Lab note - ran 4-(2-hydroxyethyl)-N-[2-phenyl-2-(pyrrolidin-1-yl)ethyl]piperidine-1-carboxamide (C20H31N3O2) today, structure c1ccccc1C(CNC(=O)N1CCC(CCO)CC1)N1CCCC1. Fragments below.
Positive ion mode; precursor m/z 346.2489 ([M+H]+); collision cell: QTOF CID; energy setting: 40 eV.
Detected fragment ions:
intense, over 30%: m/z 95.086 [C7H11+] 96.082 [C6H10N+] 138.092 [C8H12NO+] 156.102 [C8H14NO2+]
moderate, 5 to 30%: m/z 72.081 [C4H10N+] 109.065 [C7H9O+] 113.097 [C7H13O+] 126.092 [C7H12NO+] 128.050 [C9H6N+] 130.123 [C7H16NO+] 146.060 [C9H8NO+] 217.134 [C13H17N2O+]
